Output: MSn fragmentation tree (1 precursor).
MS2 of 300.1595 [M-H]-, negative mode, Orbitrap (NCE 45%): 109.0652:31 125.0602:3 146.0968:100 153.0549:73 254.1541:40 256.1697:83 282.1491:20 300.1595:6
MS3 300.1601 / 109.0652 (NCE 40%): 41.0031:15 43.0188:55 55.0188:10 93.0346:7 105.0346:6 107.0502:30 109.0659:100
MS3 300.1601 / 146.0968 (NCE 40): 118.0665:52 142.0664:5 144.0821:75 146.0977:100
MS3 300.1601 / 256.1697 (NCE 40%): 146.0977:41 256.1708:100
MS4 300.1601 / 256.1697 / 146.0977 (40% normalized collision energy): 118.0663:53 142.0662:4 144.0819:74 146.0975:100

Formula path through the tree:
C18H22NO3-, minus C11H13NO2 gives C7H9O-
C18H22NO3-, minus C8H10O3 gives C10H12N-
C18H22NO3-, minus CO2 gives C17H22NO-, minus C7H10O gives C10H12N-
Question: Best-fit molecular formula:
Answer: C18H23NO3
Question: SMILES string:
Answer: O=C(O)C1CCCCC1C(=O)Nc1ccc2c(c1)CCCC2
